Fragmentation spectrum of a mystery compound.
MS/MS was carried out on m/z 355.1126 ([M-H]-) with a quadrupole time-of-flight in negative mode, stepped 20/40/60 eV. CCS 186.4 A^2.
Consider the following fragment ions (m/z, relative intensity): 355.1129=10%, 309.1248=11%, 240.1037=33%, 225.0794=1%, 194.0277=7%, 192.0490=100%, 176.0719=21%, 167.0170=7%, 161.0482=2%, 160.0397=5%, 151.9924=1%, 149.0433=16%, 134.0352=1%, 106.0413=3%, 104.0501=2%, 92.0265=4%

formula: C19H20N2O3S
smiles: COc1ccc(C(=O)N2CSCC2C(=O)NCc2ccccc2)cc1
